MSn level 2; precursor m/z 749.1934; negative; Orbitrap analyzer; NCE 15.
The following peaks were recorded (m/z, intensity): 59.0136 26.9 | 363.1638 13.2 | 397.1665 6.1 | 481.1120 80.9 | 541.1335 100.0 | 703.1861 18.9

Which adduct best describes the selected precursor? [M+HCOO]-. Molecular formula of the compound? C33H36O17. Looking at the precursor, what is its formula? C34H37O19-. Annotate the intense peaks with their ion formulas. 703.1861 C33H35O17-, 541.1335 C27H25O12-, 481.1120 C25H21O10-, 59.0136 C2H3O2-. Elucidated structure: COc1c(C2OCC(OC(C)=O)C(OC(C)=O)C2OC(C)=O)c(O)cc2oc(-c3ccc(OC4OC(CO)C(O)C(O)C4O)cc3)cc(=O)c12.
